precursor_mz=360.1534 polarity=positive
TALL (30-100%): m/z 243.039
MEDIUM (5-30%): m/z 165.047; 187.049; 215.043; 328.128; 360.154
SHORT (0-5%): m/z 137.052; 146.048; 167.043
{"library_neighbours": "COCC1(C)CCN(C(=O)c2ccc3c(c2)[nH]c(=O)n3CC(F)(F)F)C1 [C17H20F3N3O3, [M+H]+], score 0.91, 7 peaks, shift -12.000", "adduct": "[M+H]+", "candidate_formulas": "C16H20F3N3O3 (+1.2 ppm), C19H25N3S2 (-8.0 ppm), C12H25NO11 (+9.4 ppm); 71 CHNOPSFCl formulas within 10 ppm", "formula": "C16H20F3N3O3", "fragments": "328.128 C15H17F3N3O2+; 243.039 C10H6F3N2O2+; 215.043 C9H6F3N2O+; 187.049 C8H6F3N2+", "smiles": "CCN(CC(C)OC)C(=O)c1ccc2c(c1)[nH]c(=O)n2CC(F)(F)F", "name": "N-ethyl-N-(2-methoxypropyl)-2-oxo-1-(2,2,2-trifluoroethyl)-2,3-dihydro-1H-1,3-benzodiazole-5-carboxamide", "instrument": "Bruker timsTOF Pro 2", "collision_energy": "20/40/60 eV combined", "ccs": "182.5"}
